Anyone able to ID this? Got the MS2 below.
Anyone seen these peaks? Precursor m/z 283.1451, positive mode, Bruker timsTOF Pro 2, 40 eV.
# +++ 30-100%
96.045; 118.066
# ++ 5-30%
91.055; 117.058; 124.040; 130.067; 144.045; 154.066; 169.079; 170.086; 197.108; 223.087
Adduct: [M+H]+
Neutral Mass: 282.1368
Formula: C17H18N2O2
Rdbe: 10
Groups: amide; benzene ring; alkyne
Smiles: c1(N(C(=O)Cc2cc(C)on2)C(C)C)cccc(C#C)c1
